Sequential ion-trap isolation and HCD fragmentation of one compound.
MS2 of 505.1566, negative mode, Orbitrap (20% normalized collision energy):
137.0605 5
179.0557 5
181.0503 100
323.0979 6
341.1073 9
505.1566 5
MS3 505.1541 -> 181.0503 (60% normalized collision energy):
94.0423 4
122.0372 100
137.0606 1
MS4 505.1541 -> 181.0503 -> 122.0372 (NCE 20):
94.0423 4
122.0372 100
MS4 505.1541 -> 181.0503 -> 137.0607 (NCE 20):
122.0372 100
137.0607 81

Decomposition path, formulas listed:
C21H29O14- -(C12H20O10)-> C9H9O4- -(C2H3O2)-> C7H6O2-
C21H29O14- -(C12H20O10)-> C9H9O4- -(CO2)-> C8H9O2-
Adduct	[M-H]-
Formula	C21H30O14
Smiles	COc1cc(O)cc(C)c1C(=O)OC1C(CO)OC(OC2C(O)C(O)C(O)C(O)C2O)C(O)C1O
